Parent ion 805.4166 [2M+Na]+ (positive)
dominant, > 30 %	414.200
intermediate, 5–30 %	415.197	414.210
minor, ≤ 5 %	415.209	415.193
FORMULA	C21H25N7O
INSTRUMENT	Bruker timsTOF Pro 2
COLLISION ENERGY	40 eV
